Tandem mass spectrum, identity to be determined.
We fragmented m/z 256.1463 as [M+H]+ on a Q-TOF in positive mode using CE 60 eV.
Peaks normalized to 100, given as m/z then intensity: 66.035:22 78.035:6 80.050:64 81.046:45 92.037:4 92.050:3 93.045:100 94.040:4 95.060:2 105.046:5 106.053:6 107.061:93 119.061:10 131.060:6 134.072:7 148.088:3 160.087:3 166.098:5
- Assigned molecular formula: C12H18FN3O2
- Structure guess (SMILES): COCc1nc(C)cc(N2CC(OCCF)C2)n1
- Compound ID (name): 4-[3-(2-fluoroethoxy)azetidin-1-yl]-2-(methoxymethyl)-6-methylpyrimidine
